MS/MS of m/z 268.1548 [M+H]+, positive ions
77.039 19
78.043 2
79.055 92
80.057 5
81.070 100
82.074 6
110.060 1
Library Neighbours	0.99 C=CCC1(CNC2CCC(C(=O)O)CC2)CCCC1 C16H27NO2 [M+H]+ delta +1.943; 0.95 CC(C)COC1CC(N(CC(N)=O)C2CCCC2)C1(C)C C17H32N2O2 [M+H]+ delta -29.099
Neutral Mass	267.1471
Formula	C14H21NO4
Precursor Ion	C14H22NO4+
Smiles	O=C(O)CN(C(=O)C1CC=CCC1)C1CCOCC1
Instrument	Bruker timsTOF Pro 2
Collision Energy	60 eV
Ccs	160.2
